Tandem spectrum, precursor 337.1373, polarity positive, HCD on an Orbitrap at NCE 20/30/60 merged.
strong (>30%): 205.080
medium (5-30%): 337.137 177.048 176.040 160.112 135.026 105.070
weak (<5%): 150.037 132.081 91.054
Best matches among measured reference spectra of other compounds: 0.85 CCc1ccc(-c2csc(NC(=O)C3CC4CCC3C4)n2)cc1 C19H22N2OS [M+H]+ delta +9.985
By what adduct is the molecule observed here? [M+H]+
What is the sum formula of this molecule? C20H20N2OS
Major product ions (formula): 205.080 C11H13N2S+, 177.048 C9H9N2S+, 176.040 C9H8N2S+, 160.112 C11H14N+, 105.070 C8H9+
Elucidated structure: CCN(C(=O)CCc1ccccc1)c1nc(-c2ccccc2)cs1
